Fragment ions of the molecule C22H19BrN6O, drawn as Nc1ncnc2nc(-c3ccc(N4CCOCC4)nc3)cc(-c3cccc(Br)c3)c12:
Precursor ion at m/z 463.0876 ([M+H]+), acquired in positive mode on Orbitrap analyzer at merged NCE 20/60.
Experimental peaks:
86.060[4%] C4H8NO+; 270.090[3%]; 282.102[9%]; 283.099[13%] C18H11N4+; 295.098[13%]; 297.077[3%]; 309.113[20%]; 310.119[2%]; 339.124[12%]; 340.131[5%]; 392.050[9%] C19H15BrN5+; 402.035[18%] C20H13BrN5+; 436.076[14%]; 446.061[11%] C22H17BrN5O+; 463.087[100%] C22H20BrN6O+
